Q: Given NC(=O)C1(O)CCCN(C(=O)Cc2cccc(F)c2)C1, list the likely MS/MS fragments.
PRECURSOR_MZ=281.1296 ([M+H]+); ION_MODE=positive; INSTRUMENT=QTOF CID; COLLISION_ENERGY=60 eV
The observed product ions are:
Tall (> 30 %): 109.0454
Medium (5–30 %): 82.0657; 83.0296; 84.0817; 100.0761; 110.0604
Short (≤ 5 %): 67.0422; 89.0394
Collision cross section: 159.7
